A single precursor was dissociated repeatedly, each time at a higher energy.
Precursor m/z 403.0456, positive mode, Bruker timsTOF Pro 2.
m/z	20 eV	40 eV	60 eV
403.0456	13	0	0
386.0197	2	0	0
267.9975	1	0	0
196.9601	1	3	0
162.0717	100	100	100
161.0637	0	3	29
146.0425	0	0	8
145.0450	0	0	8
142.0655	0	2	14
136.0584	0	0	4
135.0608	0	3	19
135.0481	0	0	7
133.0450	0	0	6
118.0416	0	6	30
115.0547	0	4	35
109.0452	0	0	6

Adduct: [M+H]+
Fragments: 162.0717 C10H9FN+; 161.0637 C10H8FN+; 142.0655 C10H8N+; 118.0416 C8H6O+; 115.0547 C9H7+
Formula: C19H16BrFN2O2
Smiles: O=C(NCCc1c[nH]c2ccc(F)cc12)C1COc2ccc(Br)cc21
